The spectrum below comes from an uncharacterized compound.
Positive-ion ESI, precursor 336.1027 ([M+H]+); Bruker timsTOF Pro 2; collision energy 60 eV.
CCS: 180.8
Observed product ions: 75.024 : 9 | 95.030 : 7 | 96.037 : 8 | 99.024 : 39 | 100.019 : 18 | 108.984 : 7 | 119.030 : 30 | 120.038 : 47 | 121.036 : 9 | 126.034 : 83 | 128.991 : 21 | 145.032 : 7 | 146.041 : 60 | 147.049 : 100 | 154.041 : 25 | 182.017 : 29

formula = C15H15ClFN5O
smiles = Cc1cc(CN(C)Cc2cn(-c3ccc(F)c(Cl)c3)nn2)no1
